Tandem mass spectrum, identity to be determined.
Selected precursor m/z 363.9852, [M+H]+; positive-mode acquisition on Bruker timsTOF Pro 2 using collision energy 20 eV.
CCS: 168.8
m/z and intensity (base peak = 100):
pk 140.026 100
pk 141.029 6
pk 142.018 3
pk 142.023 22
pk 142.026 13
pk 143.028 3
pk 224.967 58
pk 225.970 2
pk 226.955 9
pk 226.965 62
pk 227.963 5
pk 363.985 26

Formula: C15H11BrClN3O
Smiles: c1(CNc2ccccc2Cl)nnc(-c2ccccc2Br)o1
